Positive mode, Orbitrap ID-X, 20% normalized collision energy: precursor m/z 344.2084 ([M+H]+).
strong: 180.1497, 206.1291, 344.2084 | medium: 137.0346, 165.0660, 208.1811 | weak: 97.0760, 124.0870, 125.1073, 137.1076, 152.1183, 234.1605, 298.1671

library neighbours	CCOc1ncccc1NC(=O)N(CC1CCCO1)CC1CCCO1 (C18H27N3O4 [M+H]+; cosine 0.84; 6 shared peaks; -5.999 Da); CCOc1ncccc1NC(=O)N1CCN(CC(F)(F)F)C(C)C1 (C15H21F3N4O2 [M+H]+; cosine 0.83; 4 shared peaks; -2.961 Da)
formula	C18H25N5O2
precursor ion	C18H26N5O2+
smiles	CCOc1ncccc1NC(=O)N1CCn2nc(C(C)(C)C)cc2C1
